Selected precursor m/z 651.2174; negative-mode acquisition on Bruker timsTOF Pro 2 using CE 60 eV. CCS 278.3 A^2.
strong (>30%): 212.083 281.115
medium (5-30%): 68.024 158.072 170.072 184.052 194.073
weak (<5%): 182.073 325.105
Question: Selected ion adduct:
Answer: [2M-H]-
Question: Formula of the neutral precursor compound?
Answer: C15H14N6O3
Question: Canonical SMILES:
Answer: OC(=O)c1ccn(-c2cccc(NC(=O)CCn3cncn3)c2)n1
